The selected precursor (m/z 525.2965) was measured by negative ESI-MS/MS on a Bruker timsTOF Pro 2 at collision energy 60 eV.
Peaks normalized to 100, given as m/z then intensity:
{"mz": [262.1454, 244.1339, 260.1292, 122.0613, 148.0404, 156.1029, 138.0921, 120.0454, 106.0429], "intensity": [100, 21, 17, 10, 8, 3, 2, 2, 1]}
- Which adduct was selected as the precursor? [2M-H]-
- From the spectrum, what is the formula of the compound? C15H21NO3
- Proposed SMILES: O=C(CC1CCCCC1O)NCc1cccc(O)c1
